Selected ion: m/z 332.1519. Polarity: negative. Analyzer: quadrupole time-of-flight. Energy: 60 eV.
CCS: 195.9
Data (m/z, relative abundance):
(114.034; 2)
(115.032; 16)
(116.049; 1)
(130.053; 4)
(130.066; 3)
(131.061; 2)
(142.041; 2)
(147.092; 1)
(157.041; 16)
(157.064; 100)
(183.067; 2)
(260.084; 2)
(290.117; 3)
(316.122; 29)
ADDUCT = [M-H]-
FORMULA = C19H19N5O
SMILES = Cc1nnc(-c2ccc(C(=O)Nc3ccc4c(c3)N(C)CC4)cc2)[nH]1
